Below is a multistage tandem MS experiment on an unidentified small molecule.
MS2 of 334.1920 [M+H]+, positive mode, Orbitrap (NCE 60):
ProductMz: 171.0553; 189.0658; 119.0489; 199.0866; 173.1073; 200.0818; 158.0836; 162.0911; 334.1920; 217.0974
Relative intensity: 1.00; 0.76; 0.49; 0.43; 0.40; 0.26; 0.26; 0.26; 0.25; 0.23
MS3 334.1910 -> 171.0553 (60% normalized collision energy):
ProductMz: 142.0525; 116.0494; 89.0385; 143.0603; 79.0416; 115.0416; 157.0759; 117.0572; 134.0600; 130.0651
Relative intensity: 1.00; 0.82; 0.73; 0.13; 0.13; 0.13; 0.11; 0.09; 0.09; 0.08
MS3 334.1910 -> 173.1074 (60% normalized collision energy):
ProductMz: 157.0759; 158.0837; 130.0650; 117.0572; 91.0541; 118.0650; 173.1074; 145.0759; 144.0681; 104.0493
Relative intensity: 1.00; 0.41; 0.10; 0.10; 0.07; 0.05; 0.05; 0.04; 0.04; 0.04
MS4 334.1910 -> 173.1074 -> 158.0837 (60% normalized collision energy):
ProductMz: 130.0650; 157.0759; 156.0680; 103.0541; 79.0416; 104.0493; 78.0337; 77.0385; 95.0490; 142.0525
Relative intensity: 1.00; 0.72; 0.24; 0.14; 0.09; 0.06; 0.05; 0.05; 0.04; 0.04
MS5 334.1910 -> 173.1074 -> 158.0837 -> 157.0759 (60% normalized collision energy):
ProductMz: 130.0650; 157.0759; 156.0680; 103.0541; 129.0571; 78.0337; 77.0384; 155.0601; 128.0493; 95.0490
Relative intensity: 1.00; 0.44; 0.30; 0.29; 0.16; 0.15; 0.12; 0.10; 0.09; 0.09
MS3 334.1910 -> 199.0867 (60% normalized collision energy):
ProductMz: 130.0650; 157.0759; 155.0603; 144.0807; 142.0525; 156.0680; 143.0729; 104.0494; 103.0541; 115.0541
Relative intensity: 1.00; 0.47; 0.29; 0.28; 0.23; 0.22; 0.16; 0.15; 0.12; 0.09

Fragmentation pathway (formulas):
C21H24N3O+ -(C11H17N)-> C10H7N2O+
C21H24N3O+ -(C10H11NO)-> C11H13N2+ -(CH3)-> C10H10N2+ -(H)-> C10H9N2+
C21H24N3O+ -(C9H13N)-> C12H11N2O+
formula: C21H23N3O
smiles: CCn1cc(-c2ccncc2)cc1C(=O)NCc1cc(C)ccc1C
name: N-[(2,5-DIMETHYLPHENYL)METHYL]-1-ETHYL-4-(PYRIDIN-4-YL)-1H-PYRROLE-2-CARBOXAMIDE
